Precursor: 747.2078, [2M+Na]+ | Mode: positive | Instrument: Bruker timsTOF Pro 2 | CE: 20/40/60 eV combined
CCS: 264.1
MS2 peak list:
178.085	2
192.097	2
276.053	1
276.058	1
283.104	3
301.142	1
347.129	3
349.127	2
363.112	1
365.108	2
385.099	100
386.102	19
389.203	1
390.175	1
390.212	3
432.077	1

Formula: C18H19FN2O3S
Smiles: CN(Cc1ccccc1F)S(=O)(=O)c1ccc(N2CCCC2=O)cc1
